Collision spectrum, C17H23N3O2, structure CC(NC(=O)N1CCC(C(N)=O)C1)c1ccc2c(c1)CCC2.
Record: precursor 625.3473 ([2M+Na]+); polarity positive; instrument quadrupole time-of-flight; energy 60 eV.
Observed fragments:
# LARGE, above 30% of base peak
324.169 [C17H23N3NaO2+]
# MEDIUM, 5-30%
145.101 [C11H13+], 141.067, 137.069 [C5H10N2NaO+]
# SMALL, below 5%
158.091, 98.060 [C5H8NO+]
CCS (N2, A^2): 241.1
